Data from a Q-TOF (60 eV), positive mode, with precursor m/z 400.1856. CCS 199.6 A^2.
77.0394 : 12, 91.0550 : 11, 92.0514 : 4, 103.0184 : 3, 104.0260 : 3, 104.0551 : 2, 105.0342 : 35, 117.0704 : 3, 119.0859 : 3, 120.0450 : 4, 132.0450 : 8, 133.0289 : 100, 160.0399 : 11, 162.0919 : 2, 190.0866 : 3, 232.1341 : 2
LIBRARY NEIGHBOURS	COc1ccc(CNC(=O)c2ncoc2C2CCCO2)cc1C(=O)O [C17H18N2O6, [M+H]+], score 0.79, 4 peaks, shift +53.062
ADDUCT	[M+H]+
CANDIDATE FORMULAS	C14H28ClF2N7S (-0.1 ppm), C19H24F3N3O3 (+3.4 ppm), C25H25N3S (+3.5 ppm), C17H26F5N3S (+3.9 ppm), C16H33NO6S2 (+8.5 ppm); 91 CHNOPSFCl formulas within 10 ppm
FORMULA	C19H24F3N3O3
FRAGMENTS	190.0866 C11H12NO2+, 160.0399 C9H6NO2+, 133.0289 C8H5O2+
SMILES	CCCN(CCC)C(=O)c1cccc(C(=O)N2CC(=O)N(CC(F)(F)F)C2)c1
